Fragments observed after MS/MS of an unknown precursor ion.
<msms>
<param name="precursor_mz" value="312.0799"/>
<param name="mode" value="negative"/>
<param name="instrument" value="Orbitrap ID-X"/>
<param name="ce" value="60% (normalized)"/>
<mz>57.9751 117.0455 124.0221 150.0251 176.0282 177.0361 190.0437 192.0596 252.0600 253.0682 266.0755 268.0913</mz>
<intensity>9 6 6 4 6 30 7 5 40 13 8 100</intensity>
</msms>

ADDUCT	[M-H]-
NEUTRAL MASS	313.0885
PRECURSOR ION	C16H14N3O2S-
FRAGMENTS	268.0913 C15H14N3S-; 266.0755 C15H12N3S-; 252.0600 C14H10N3S-; 192.0596 C9H10N3S-; 190.0437 C9H8N3S-; 176.0282 C8H6N3S-
NEUTRAL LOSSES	CO2 (carbon dioxide) to 268.0913; CH2O2 (formic acid (or H2O + CO)) to 266.0755
FORMULA	C16H15N3O2S
RDBE	11
GROUPS	carboxylic acid, aniline nitrogen, benzene ring, thiophene, pyrimidine
SMILES	Cc1nc(Nc2ccc(C(=O)O)cc2)c2c(C)c(C)sc2n1
